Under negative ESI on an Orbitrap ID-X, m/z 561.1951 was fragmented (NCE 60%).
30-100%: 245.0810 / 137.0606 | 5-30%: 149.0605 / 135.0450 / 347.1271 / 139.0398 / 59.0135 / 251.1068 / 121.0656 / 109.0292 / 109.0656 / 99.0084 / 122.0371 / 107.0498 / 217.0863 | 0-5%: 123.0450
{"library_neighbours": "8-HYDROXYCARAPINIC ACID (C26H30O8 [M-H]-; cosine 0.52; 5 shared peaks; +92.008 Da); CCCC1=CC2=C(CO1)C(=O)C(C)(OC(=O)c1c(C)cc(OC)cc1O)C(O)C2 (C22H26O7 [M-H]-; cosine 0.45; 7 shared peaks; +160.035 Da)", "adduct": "[M+HCOO]-", "neutral_mass": "516.1995", "formula": "C27H32O10", "fragments": "245.0810 C14H13O4-, 149.0605 C9H9O2-, 137.0606 C8H9O2-", "diagnostic_ions": "59.0135 = acetate or sugar cross-ring ion", "class": "Fatty Acyls / Eicosanoids", "np_class": "Terpenoids > Triterpenoids", "groups": "ester; lactone; ketone; alcohol; methoxy; furan; epoxide", "smiles": "COC(=O)C(O)C1C2(C)CC3(O)C(C(=O)C2O)C24OC25CC(=O)OC(c2ccoc2)C5(C)CCC4C13C", "main_genus": "Khaya"}
